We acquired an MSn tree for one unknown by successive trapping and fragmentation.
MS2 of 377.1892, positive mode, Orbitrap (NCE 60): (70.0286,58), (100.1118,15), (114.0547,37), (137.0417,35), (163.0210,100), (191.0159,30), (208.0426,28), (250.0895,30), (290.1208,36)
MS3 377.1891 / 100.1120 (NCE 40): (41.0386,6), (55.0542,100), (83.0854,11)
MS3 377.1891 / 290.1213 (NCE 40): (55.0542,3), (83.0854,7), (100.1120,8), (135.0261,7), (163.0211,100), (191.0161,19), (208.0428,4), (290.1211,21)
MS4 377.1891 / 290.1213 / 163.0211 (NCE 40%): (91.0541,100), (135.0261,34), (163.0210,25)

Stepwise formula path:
C20H29N2O3S+, minus C14H15NO3S gives C6H14N+
C20H29N2O3S+, minus C4H9NO gives C16H20NO2S+, minus C7H13NO gives C9H7OS+
ADDUCT	[M+H]+
FORMULA	C20H28N2O3S
NAME	N-CYCLOHEXYL-2-(MORPHOLINE-4-CARBONYL)-4,5,6,7-TETRAHYDRO-1-BENZOTHIOPHENE-5-CARBOXAMIDE
SMILES	C1CCC(NC(=O)C2CCc3sc(C(=O)N4CCOCC4)cc3C2)CC1
